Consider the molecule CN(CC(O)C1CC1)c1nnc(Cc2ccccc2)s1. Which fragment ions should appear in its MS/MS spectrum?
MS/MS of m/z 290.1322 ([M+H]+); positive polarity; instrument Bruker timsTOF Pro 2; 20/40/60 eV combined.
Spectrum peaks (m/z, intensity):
Major [30-100%]: 272.1225 [C15H18N3S+],91.0546 [C7H7+] | Moderate [5-30%]: 290.1328 [C15H20N3OS+],175.0329 [C9H7N2S+] | Minor [0-5%]: 230.0750 [C12H12N3S+],218.0748 [C11H12N3S+],206.0756 [C10H12N3S+],126.0246 [C5H6N2S+],117.0577,82.0657 [C5H8N+],80.0499 [C5H6N+]
Collision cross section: 169.3
